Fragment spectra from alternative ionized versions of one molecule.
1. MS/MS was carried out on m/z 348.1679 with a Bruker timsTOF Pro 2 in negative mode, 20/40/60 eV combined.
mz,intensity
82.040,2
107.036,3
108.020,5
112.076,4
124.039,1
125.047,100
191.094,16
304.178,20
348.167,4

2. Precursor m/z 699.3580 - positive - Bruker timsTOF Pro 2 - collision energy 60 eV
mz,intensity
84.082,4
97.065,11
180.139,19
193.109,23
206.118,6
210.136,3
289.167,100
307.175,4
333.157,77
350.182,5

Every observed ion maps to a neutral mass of 349.1752 from 348.1679 as [M-H]-; 349.1754 from 699.3580 as [2M+H]+.
Question: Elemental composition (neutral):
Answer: C16H23N5O4
Question: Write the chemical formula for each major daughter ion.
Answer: from the [2M+H]+ precursor, 289.167 C15H21N4O2+, 206.118 C12H16NO2+, 193.109 C9H13N4O+, 180.139 C11H18NO+, 97.065 C6H9O+
Question: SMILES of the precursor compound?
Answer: CC1(C)CC1(C(=O)O)C(=O)N1CCC(n2cnc(C(N)=O)c2N)CC1
